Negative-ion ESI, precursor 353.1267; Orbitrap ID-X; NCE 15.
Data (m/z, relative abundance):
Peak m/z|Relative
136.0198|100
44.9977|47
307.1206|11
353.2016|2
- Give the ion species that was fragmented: [M+HCOO]-
- Formulas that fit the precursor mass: C14H17FN4O3 (+0.1 ppm), C11H22Cl2N6 (+0.6 ppm), C15H21N2O3P (-1.6 ppm); 18 CHNOPSFCl formulas within 5 ppm
- Give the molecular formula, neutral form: C14H17FN4O3
- Note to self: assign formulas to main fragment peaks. 307.1206 C14H16FN4O3-
- What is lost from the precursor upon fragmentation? CH2O2 (formic acid from the adduct) to 307.1206
- Write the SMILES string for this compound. NCC1CN(C(=O)NCc2noc3ccc(F)cc23)CCO1
